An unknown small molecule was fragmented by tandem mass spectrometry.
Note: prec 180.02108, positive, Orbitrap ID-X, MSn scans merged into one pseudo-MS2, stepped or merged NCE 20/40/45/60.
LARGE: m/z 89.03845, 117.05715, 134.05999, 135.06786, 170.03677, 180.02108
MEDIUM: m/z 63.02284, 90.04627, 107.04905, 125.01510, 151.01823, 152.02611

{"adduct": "[M+H-H2O]+", "precursor_ion": "C9H7ClNO+", "formula": "C9H8ClNO2", "rdbe": "6", "groups": "carboxylic acid, aniline nitrogen, benzene ring, aryl chloride", "smiles": "O=C(O)c1cc2c(cc1Cl)NCC2"}
